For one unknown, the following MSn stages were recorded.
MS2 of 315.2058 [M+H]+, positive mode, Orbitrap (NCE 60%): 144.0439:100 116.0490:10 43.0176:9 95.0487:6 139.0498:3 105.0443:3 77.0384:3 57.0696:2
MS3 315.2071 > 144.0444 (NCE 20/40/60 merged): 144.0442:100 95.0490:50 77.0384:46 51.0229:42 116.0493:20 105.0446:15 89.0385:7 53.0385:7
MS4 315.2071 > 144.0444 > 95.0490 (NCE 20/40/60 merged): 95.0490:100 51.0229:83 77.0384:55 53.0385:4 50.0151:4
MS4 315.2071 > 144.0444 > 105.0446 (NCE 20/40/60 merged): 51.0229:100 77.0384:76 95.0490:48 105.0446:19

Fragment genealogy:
C19H27N2O2+ -(C10H21NO)-> C9H6NO+
Formula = C19H26N2O2
Smiles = CCCCC(CC)CNC(=O)c1c(-c2ccccc2)noc1C
Name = N-(2-ethylhexyl)-5-methyl-3-phenyl-1,2-oxazole-4-carboxamide
